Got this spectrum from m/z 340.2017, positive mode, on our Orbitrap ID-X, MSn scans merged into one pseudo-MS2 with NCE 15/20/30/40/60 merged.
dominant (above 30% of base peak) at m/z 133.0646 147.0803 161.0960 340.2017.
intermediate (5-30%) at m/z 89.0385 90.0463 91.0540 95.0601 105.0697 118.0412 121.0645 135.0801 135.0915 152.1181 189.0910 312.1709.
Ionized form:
[M+H]+
What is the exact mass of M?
339.1947
Chemical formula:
C20H25N3O2
Annotated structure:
c1cc(OC)ccc1C1(C(=O)N2CCC(c3cnn(C)c3)C2)CCC1
